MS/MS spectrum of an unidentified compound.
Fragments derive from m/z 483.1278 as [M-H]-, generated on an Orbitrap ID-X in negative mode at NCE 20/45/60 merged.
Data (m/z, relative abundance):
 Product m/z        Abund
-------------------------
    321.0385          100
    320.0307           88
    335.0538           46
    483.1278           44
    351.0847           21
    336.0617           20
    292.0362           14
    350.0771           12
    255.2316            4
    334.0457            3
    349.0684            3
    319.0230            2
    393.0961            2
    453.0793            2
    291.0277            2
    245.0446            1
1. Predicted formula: C25H24O10
2. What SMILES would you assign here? COc1c(-c2ccc(O)cc2)cc(OC)c2c1oc1cc(O)c(OC3OC(CO)C(O)C3O)cc12
